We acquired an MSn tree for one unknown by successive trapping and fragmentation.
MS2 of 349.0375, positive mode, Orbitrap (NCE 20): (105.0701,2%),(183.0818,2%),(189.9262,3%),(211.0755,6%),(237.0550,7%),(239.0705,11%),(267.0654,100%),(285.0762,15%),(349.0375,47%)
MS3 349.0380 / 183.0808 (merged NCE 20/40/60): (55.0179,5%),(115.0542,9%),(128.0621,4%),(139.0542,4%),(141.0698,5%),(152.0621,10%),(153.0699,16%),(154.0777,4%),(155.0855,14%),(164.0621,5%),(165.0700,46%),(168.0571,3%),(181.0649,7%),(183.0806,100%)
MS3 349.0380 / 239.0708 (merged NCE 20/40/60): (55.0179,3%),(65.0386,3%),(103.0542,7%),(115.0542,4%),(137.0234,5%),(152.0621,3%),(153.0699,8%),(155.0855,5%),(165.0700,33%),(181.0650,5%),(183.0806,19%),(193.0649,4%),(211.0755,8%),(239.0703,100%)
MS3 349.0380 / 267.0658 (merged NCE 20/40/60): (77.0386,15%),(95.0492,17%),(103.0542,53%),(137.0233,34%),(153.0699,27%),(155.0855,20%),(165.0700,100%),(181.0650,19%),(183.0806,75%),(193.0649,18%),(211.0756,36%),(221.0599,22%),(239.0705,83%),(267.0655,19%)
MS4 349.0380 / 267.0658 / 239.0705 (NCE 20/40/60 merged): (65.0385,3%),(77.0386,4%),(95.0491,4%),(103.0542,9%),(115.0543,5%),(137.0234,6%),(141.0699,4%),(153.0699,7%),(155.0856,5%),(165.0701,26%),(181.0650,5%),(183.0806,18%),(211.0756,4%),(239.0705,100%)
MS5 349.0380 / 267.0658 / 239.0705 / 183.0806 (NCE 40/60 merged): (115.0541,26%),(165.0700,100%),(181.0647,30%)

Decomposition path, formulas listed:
C16H13O7S+, minus CH2O4S gives C15H11O3+
C16H13O7S+, minus H2O3S gives C16H11O4+, minus CO gives C15H11O3+, minus C2O2 gives C13H11O+
1. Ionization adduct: [M+H]+
2. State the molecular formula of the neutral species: C16H12O7S
3. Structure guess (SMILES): c1(S(=O)(=O)O)cc(-c2coc3cc(O)ccc3c2=O)ccc1OC
